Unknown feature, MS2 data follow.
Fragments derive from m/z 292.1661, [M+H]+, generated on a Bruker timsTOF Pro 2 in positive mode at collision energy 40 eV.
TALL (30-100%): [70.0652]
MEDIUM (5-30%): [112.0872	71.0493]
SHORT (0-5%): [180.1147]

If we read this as [M+H]+, the neutral should be 292.1661 - 1.0073 = 291.1588 Da.
Considering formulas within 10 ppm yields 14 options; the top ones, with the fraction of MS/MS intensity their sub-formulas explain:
C8H21N9OS -0.5 ppm, 100%
C15H21N3O3 +1.8 ppm, 100%
C12H22FN3O4 -2.1 ppm, 100%
C13H26NO4P -3.9 ppm, 100%
C14H26ClNO3 -4.5 ppm, 100%
Tied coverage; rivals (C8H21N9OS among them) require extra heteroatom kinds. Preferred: C15H21N3O3, +1.8 ppm, RDBE 7.
Fragment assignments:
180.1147 C9H14N3O+, loss of C6H8O2
112.0872 C5H10N3+, loss of C10H12O3
71.0493 C4H7O+, loss of C11H15N3O2
70.0652 C4H8N+, loss of C11H14N2O3; pyrrolinium (proline/pyrrolidine immonium)
Pretty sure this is O=C(CC1CCCO1)N1CCCC1c1noc(C2CC2)n1 - formula checks out as C15H21N3O3.
